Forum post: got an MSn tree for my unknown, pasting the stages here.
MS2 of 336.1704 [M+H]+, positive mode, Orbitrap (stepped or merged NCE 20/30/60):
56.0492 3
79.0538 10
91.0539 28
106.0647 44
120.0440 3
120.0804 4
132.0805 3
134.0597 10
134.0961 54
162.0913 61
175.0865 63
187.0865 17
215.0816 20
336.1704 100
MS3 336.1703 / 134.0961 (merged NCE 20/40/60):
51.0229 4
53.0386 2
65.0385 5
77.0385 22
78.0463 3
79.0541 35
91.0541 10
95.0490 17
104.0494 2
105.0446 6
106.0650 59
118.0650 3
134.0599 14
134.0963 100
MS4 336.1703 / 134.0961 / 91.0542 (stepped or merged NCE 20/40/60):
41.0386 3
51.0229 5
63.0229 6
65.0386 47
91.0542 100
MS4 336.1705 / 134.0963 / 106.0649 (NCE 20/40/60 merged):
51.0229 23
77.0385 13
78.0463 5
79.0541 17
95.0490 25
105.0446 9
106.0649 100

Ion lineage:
C20H22N3O2+, minus C11H10N2O2 gives C9H12N+, minus C2H5N gives C7H7+
C20H22N3O2+, minus C11H10N2O2 gives C9H12N+, minus C2H4 gives C7H8N+
{"formula": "C20H21N3O2", "smiles": "CCc1nc(OCC(=O)N(CC)c2ccccc2)c2ccccc2n1", "name": "N-ethyl-2-[(2-ethylquinazolin-4-yl)oxy]-N-phenylacetamide"}
